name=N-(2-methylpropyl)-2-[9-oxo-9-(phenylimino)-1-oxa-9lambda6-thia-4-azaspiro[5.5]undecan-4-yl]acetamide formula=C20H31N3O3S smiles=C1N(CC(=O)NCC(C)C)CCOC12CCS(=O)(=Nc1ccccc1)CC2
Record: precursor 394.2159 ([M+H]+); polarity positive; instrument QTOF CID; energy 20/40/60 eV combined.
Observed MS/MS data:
- STRONG, 30-100%: 394.217 [C20H32N3O3S+]
- MEDIUM, 5-30%: 92.050 [C6H6N+]; 124.077 [C7H10NO+]; 152.108 [C9H14NO+]; 157.135 [C8H17N2O+]; 202.091 [C9H16NO2S+]; 285.164 [C14H25N2O2S+]; 287.180; 301.159 [C14H25N2O3S+]
- WEAK, 0-5%: 113.042; 126.092 [C7H12NO+]; 129.038 [C6H9OS+]; 138.092 [C8H12NO+]; 140.108 [C8H14NO+]; 173.129 [C8H17N2O2+]; 186.095; 200.075 [C9H14NO2S+]; 225.161 [C12H21N2O2+]; 239.176 [C13H23N2O2+]; 253.191 [C14H25N2O2+]
CCS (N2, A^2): 201.1
